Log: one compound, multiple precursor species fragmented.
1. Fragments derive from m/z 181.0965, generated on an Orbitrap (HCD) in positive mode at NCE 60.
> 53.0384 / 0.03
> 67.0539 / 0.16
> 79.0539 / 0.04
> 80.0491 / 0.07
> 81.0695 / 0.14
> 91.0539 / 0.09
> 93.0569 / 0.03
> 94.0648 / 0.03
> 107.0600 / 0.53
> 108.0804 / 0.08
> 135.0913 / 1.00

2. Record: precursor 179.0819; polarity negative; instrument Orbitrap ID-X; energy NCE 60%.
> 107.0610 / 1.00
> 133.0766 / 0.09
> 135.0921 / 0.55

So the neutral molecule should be 180.0892 from 181.0965 as [M+H]+, 180.0892 from 179.0819 as [M-H]-.
formula	C9H12N2O2
fragments	from the [M+H]+ precursor, 135.0913 C8H11N2+; 107.0600 C6H7N2+; 93.0569 C6H7N+
smiles	O=C(O)Cc1n[nH]c2c1CCCC2
